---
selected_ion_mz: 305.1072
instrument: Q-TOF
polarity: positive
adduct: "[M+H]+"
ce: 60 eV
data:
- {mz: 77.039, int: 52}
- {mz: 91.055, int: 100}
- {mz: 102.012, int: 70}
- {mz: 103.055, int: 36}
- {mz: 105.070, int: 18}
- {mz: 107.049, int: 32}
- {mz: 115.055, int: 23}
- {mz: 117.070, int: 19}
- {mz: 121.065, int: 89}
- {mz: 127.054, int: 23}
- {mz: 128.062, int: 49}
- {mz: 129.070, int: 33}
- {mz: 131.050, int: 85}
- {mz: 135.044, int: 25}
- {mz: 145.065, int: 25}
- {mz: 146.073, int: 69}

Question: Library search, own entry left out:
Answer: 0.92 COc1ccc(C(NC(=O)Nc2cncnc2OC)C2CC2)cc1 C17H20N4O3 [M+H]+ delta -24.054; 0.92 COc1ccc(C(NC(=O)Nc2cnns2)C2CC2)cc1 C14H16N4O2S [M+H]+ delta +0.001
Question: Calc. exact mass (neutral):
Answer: 304.0994
Question: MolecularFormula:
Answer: C14H16N4O2S
Question: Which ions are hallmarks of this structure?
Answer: 91.055 = benzyl/tropylium; 77.039 = phenyl
Question: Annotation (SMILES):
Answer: COc1cccc(C2CCCN2C(=O)Nc2nncs2)c1
Question: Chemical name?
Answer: 2-(3-methoxyphenyl)-N-(1,3,4-thiadiazol-2-yl)pyrrolidine-1-carboxamide
